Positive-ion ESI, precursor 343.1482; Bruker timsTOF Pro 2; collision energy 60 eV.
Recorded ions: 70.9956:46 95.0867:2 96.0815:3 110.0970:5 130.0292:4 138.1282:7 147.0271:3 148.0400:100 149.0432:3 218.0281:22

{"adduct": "[M+H]+", "neutral_mass": "342.1402", "precursor_ion": "C19H23N2O2S+", "fragments": "218.0281 C11H8NO2S+; 138.1282 C9H16N+; 110.0970 C7H12N+", "formula": "C19H22N2O2S", "rdbe": "10", "groups": "carboxylic acid; tertiary amine; benzene ring; thiazole", "smiles": "O=C(O)c1ccc(-c2nc(CN3CCCC4(CC3)CC4)cs2)cc1", "name": "4-[4-({6-azaspiro[2.6]nonan-6-yl}methyl)-1,3-thiazol-2-yl]benzoic acid"}
